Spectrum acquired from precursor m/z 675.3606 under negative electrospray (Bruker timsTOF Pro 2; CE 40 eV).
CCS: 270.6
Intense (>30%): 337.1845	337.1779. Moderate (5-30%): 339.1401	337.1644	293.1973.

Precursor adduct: [2M-H]-. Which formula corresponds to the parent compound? C18H22N6O. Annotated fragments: 337.1779 C18H21N6O-.
